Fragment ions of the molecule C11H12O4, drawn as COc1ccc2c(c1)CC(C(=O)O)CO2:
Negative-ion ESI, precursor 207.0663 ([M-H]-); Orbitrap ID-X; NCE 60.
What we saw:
strong (>30%): 148.0524 [C9H8O2-]
medium (5-30%): 133.0289 [C8H5O2-] 147.0444 [C9H7O2-]
weak (<5%): 121.0291 [C7H5O2-] 103.0550 [C8H7-]
